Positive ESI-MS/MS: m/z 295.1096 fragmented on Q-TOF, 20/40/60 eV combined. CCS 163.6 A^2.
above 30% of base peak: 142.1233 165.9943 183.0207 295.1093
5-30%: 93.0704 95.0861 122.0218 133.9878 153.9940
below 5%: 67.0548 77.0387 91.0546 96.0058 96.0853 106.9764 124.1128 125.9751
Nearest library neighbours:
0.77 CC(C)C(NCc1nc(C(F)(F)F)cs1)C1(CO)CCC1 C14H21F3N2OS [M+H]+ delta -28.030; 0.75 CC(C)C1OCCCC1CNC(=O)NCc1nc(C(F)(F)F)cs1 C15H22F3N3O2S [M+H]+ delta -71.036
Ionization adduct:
[M+H]+
Formula:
C12H17F3N2OS
Ion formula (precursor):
C12H18F3N2OS+
Major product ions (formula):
183.0207 C5H6F3N2S+; 165.9943 C5H3F3NS+; 153.9940 C4H3F3NS+; 142.1233 C8H16NO+; 95.0861 C7H11+
Ring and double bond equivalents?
4
Library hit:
[2-({[4-(trifluoromethyl)-1,3-thiazol-2-yl]methyl}amino)cyclohexyl]methanol
Enter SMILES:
OCC1CCCCC1NCc1nc(C(F)(F)F)cs1
